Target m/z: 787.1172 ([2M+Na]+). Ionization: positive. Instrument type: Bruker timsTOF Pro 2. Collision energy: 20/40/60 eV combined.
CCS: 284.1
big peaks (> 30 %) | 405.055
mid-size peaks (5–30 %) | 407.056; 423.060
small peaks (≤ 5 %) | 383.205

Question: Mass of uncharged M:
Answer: 382.0651
Question: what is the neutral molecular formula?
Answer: C18H17Cl2FN2O2
